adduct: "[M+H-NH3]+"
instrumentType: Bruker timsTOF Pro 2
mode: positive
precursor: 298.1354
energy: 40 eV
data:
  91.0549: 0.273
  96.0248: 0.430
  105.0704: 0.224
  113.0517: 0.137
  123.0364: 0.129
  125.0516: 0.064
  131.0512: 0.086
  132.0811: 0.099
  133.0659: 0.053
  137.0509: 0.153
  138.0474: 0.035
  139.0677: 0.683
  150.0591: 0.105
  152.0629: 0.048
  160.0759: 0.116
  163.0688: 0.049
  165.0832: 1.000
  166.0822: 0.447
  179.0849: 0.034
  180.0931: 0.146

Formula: C17H19FN4O
Smiles: NC(C(=O)N1CCN(c2ccc(F)cn2)CC1)c1ccccc1
